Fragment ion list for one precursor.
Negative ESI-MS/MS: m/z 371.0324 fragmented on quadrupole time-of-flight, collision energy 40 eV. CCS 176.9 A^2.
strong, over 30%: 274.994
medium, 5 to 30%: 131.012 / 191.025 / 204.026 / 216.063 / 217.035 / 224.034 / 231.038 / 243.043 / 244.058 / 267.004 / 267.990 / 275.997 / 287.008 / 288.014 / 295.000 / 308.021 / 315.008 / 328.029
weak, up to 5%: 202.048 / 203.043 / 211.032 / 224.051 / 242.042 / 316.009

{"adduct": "[M-H]-", "formula": "C15H11F3N2O4S", "smiles": "O=S(=O)(Nc1ccc2c(c1)NC(=O)C(C)O2)c1ccc(F)c(F)c1F"}
